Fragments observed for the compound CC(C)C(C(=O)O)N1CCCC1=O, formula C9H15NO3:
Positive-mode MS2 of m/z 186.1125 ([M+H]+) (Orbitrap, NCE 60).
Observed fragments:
41.038, 26 / 44.013, 2 / 55.054, 39 / 56.049, 2 / 69.033, 100 / 70.065, 14 / 72.080, 34 / 84.080, 3 / 86.060, 64 / 98.060, 17 / 112.112, 3 / 140.107, 13
